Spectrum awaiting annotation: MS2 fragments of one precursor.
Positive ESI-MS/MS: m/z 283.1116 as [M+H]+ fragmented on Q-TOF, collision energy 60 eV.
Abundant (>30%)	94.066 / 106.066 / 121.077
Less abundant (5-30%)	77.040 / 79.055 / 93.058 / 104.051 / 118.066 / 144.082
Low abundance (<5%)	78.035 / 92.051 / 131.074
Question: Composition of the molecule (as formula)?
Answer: C13H18N2O3S
Question: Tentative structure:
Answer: Cc1cccnc1CNC(=O)C1(S(C)(=O)=O)CCC1
Question: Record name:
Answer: 1-methanesulfonyl-N-[(3-methylpyridin-2-yl)methyl]cyclobutane-1-carboxamide
